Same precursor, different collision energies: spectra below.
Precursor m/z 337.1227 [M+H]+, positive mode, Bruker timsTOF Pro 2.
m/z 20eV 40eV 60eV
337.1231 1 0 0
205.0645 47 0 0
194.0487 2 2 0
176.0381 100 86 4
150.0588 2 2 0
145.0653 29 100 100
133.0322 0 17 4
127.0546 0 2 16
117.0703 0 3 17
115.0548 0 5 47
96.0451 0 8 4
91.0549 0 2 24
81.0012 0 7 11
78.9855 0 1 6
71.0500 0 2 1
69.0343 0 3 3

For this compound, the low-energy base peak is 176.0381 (C6H10NO3S+) and the high-energy base peak is 145.0653 (C10H9O+).
FRAGMENTS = 176.0381 C6H10NO3S+; 145.0653 C10H9O+; 133.0322 C5H9O2S+; 127.0546 C10H7+; 117.0703 C9H9+; 115.0548 C9H7+; 91.0549 C7H7+; 81.0012 CH5O2S+
FORMULA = C16H20N2O4S
SMILES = Cc1c(CNC(=O)N2CCC(S(C)(=O)=O)C2)oc2ccccc12
